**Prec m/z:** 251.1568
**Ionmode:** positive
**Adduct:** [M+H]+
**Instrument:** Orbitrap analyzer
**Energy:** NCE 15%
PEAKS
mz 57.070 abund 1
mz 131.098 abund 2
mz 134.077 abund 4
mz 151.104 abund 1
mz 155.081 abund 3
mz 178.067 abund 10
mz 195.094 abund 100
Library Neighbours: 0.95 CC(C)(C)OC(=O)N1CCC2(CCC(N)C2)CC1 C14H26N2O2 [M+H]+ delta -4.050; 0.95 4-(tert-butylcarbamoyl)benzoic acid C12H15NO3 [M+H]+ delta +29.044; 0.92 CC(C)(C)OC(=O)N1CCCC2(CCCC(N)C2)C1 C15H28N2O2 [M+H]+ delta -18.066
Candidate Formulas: C11H20F2N2O2 (+1.0 ppm), C12H24FO2P (-1.1 ppm), C13H24ClFO (-1.8 ppm), C16H23Cl (+2.8 ppm), C14H22N2S (-3.4 ppm)
Formula: C11H20F2N2O2
Neutral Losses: C4H8 (butene) to 195.094
Name: TERT-BUTYL 4-(AMINOMETHYL)-3,3-DIFLUOROPIPERIDINE-1-CARBOXYLATE
Smiles: CC(C)(C)OC(=O)N1CCC(CN)C(F)(F)C1
